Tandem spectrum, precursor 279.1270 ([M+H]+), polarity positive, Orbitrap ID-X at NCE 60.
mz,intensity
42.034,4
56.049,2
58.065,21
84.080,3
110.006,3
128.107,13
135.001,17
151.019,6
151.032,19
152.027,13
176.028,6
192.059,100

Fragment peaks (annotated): 192.059 C9H10N3S+; 152.027 C6H6N3S+; 135.001 C6H3N2S+; 128.107 C7H14NO+; 58.065 C3H8N+
Which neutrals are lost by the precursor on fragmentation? C4H9NO (morpholine) to 192.059
Deduce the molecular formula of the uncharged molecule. C13H18N4OS
Number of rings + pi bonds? 7
Annotated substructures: tertiary amine, aniline nitrogen, morpholine, thiophene, pyrimidine
Any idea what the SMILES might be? CC(CN1CCOCC1)Nc1ncnc2sccc12
